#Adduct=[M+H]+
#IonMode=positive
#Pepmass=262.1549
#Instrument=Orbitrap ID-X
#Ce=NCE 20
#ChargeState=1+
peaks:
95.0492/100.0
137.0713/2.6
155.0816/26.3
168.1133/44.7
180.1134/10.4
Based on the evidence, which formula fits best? C14H19N3O2
Propose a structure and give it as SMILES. Cc1ccc(CN(C)C(=O)c2cc(C(C)C)[nH]n2)o1
